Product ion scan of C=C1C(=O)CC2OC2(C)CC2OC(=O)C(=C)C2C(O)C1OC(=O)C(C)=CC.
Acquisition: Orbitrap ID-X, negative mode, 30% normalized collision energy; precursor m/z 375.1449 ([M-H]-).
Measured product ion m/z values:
pk 99.0452 100
pk 151.0764 2
pk 163.0766 9
pk 171.0815 4
pk 185.0968 3
pk 195.0813 14
pk 198.0682 3
pk 213.0916 13
pk 231.1019 2
pk 293.1017 3
pk 375.1419 2
